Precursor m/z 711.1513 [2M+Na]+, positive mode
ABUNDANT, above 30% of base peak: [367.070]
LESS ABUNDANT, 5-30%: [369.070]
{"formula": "C15H15F3N2O2S", "rdbe": "8", "instrument": "Bruker timsTOF Pro 2", "collision_energy": "40 eV", "ccs": "239.1"}
